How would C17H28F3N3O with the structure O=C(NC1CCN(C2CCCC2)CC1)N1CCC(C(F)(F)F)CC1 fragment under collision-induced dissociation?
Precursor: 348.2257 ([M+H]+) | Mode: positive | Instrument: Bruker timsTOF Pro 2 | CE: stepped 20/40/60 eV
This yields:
m/z, Intensität %, Zuordnung
84.081, 12, C5H10N+
97.045, 4, C6H6F+
118.047, 3, C5H6F2N+
127.087, 11, C6H11N2O+
152.144, 15, C10H18N+
180.064, 6, C7H9F3NO+
195.150, 46, C11H19N2O+
348.227, 100, C17H29F3N3O+
CCS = 182.2
